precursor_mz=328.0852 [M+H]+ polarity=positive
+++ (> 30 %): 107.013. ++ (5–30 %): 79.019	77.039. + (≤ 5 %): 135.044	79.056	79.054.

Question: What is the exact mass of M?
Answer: 327.0777
Question: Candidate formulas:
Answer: C14H17NO6S (+0.8 ppm), C11H16ClF2N3O4 (-5.6 ppm), C10H16F3N5S2 (-6.1 ppm), C9H11FN9O2P (+6.7 ppm); 72 CHNOPSFCl formulas within 10 ppm
Question: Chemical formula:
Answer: C14H17NO6S
Question: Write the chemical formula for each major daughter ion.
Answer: 107.013 C6H3O2+; 79.019 C5H3O+; 77.039 C6H5+
Question: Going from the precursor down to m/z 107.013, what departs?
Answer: C8H15NO4S
Question: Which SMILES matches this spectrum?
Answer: O=C(O)CN(C1CCC1)S(=O)(=O)c1cccc2c1OCCO2
Question: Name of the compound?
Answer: 2-(N-cyclobutyl-2,3-dihydro-1,4-benzodioxine-5-sulfonamido)acetic acid
Question: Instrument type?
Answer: Bruker timsTOF Pro 2
Question: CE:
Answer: 60 eV
Question: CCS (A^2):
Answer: 162.3
